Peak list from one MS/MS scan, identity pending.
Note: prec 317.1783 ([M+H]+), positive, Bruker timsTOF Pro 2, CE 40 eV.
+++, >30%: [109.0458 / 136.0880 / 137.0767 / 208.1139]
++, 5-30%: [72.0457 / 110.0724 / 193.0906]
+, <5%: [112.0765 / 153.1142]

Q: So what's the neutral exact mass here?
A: 316.1699
Q: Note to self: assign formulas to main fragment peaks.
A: 208.1139 C12H15FNO+, 137.0767 C9H10F+, 109.0458 C7H6F+, 72.0457 C3H6NO+
Q: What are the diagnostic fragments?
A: 109.0458 = fluorobenzyl
Q: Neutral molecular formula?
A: C17H21FN4O
Q: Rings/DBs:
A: 9
Q: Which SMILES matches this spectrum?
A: Cc1ccc(NCCNC(=O)C(C)(C)c2ccccc2F)nn1
